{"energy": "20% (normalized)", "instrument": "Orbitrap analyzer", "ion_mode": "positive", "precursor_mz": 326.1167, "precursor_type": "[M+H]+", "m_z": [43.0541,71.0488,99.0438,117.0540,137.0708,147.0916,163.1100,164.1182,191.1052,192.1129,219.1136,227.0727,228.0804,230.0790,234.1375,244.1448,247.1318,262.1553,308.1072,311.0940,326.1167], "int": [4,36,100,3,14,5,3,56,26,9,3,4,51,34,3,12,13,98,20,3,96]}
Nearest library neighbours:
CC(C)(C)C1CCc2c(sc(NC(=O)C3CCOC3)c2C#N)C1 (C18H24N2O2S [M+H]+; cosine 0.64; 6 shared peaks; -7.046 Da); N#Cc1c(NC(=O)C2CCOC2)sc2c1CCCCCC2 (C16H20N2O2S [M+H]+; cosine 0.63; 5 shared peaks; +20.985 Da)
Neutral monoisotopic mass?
325.1096
What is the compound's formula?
C14H19N3O4S
Which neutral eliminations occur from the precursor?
O2S (sulfur dioxide) to 262.1553
Moieties:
amide, aniline nitrogen, sulfonamide, benzene ring
Structure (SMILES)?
Cc1cc2c(cc1NC(=O)C1CCOC1)N(C)S(=O)(=O)N2C
